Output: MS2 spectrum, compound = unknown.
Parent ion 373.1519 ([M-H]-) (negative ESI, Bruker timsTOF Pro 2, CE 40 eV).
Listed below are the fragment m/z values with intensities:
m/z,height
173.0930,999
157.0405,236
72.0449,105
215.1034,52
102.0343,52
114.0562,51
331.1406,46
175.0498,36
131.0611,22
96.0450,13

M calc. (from [M-H]-): 373.1519 + 1.0073 = 374.1592 Da
With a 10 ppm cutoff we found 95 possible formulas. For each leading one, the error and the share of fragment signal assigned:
C18H22N4O5 +0.4 ppm, 100%
C11H22N10O3S -1.4 ppm, 100%
C12H23N8O4P +3.2 ppm, 100%
Parsimony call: C18H22N4O5 (+0.4 ppm, RDBE 10) beats C11H22N10O3S, which covers the fragments equally but needs more heteroatom kinds.
Subformula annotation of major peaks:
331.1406 C16H19N4O4-, loss of ketene (C2H2O)
215.1034 C9H15N2O4-, loss of C9H6N2O
175.0498 C9H7N2O2-, loss of C9H14N2O3
173.0930 C7H13N2O3-, loss of C11H8N2O2
157.0405 C9H5N2O-, loss of C9H16N2O4
114.0562 C5H8NO2-, loss of C13H13N3O3
102.0343 C7H4N-, loss of C11H17N3O5
72.0449 C3H6NO-, loss of C15H15N3O4
Top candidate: 2-(N-{[4-(2-{pyrazolo[1,5-a]pyridin-3-yl}acetyl)morpholin-2-yl]methyl}acetamido)acetic acid, C18H22N4O5, SMILES CC(=O)N(CC(=O)O)CC1CN(C(=O)Cc2cnn3ccccc23)CCO1
